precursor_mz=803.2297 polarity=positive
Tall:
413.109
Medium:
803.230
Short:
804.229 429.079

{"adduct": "[2M+Na]+", "neutral_mass": "390.1191", "formula": "C20H17F3N2O3", "instrument": "Bruker timsTOF Pro 2", "collision_energy": "20 eV", "ccs": "280.3"}
